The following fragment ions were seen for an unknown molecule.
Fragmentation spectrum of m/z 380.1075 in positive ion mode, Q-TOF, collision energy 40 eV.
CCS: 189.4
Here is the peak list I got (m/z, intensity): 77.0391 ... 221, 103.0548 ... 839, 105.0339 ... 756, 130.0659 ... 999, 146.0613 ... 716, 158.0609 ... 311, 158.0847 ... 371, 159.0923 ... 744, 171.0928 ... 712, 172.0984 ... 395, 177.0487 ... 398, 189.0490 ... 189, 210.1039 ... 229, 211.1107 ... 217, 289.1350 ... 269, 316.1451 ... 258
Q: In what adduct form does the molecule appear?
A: [M+H]+
Q: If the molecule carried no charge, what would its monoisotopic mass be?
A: 379.0991
Q: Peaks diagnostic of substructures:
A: 77.0391 = phenyl
Q: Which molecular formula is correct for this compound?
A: C20H17N3O3S
Q: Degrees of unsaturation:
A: 14
Q: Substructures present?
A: benzene ring; imidazole
Q: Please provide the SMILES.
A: Cc1cccc(-n2ccnc2S(=O)(=O)Cc2cc(-c3ccccc3)on2)c1
